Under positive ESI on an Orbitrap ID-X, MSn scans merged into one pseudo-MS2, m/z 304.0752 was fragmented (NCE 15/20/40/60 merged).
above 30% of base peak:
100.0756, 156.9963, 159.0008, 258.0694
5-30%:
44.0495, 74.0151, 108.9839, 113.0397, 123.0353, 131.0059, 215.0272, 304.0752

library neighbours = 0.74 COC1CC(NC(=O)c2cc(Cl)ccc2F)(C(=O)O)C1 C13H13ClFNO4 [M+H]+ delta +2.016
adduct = [M+H]+
neutral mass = 303.0674
formula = C13H15ClFNO4
fragments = 258.0694 C12H14ClFNO2+, 159.0008 C7H5ClFO+, 131.0059 C6H5ClF+, 108.9839 C6H2Cl+, 100.0756 C5H10NO+
groups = carboxylic acid, amide, benzene ring, aryl fluoride, aryl chloride
smiles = CN(CCCC(=O)O)C(=O)COc1ccc(F)cc1Cl
